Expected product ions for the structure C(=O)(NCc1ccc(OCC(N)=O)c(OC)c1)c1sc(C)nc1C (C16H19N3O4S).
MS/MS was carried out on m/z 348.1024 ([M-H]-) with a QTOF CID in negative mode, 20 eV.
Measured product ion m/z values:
70.9972 / 36
112.0231 / 96 (C5H6NS-)
150.0560 / 13 (C8H8NO2-)
155.0259 / 9 (C9H3N2O-)
155.0293 / 27 (C6H7N2OS-)
160.0401 / 10 (C9H6NO2-)
162.0567 / 28 (C9H8NO2-)
177.0421 / 5 (C9H7NO3-)
192.0667 / 13 (C10H10NO3-)
203.0462 / 6 (C10H7N2O3-)
235.0724 / 17 (C11H11N2O4-)
348.1022 / 100 (C16H18N3O4S-)
Ion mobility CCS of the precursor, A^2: 190.3
